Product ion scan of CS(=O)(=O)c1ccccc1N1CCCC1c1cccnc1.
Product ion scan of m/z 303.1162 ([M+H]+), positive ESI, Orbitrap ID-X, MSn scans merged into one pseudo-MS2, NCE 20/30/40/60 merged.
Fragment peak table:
medium (5-30%) | 80.0493, 95.0490, 103.0541, 118.0650
tall (above 30% of base peak) | 117.0572, 130.0650, 132.0806, 303.1162
